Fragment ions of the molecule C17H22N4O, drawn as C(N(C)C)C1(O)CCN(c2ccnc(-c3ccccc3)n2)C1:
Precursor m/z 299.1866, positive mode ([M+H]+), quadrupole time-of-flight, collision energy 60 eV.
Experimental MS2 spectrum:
strong, 30-100%: [184.0878 / 155.0610 / 156.0681 / 198.1027]
medium, 5-30%: [104.0500 / 129.0572 / 238.1338 / 240.1140 / 236.1181 / 208.0875 / 128.0498 / 237.1252 / 224.1183 / 222.1031 / 170.0841 / 81.0452]
Collision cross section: 173.7
